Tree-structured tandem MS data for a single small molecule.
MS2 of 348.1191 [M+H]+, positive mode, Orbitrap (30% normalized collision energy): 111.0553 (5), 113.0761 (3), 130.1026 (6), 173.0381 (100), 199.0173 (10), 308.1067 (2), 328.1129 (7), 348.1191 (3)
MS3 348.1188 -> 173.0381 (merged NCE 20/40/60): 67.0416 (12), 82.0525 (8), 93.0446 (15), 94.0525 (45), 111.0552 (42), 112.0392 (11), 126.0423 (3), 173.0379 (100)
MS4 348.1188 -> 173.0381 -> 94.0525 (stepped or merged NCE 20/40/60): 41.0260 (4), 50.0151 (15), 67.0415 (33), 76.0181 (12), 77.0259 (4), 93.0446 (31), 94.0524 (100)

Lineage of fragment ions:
C14H20F2N3O3S+ -(C8H11F2NO)-> C6H9N2O2S+ -(CH3O2S)-> C5H6N2+
Question: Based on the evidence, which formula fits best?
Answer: C14H19F2N3O3S
Question: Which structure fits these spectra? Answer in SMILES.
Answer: CS(=O)(=O)c1ccnc(NC(=O)NCCC2CCC(F)(F)C2)c1
